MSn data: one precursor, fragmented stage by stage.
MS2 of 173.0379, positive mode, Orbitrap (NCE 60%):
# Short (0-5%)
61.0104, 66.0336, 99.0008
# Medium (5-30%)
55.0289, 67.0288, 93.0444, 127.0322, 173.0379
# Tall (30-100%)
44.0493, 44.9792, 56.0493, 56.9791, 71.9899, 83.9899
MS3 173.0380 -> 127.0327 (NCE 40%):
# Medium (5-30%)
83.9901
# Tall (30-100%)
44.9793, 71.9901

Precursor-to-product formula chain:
C6H9N2O2S+ -(CH2O2)-> C5H7N2S+
Adduct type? [M+H]+
Formula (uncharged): C6H8N2O2S
Canonical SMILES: CCNc1nc(C(=O)O)cs1
Known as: 2-(ethylamino)-1,3-thiazole-4-carboxylic acid
